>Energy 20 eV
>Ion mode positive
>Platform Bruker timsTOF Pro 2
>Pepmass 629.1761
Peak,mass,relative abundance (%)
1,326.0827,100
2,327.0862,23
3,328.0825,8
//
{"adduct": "[2M+Na]+", "formula": "C16H17NO3S", "fragments": "326.0827 C16H17NNaO3S+"}
